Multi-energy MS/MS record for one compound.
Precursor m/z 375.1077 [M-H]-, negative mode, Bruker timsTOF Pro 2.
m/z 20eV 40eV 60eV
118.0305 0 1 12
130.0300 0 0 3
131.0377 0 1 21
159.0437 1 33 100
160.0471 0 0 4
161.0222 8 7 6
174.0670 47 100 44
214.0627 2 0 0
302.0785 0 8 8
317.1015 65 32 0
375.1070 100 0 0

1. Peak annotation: 317.1015 C16H12F3N4-, 174.0670 C9H8N3O-
2. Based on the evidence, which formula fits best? C18H15F3N4O2
3. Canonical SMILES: C(Oc1ccc(-c2ncnn2C)cc1)C(=O)Nc1cccc(C(F)(F)F)c1
